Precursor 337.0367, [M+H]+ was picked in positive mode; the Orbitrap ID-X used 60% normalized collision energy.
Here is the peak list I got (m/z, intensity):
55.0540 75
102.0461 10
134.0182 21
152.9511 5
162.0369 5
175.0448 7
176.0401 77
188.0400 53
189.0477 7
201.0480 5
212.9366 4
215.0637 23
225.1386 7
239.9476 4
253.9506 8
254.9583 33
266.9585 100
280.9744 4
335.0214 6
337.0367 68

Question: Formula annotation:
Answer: C15H17BrN2S
Question: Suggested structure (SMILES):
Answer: Brc1ccc(-c2csc(N3CCCCCC3)n2)cc1
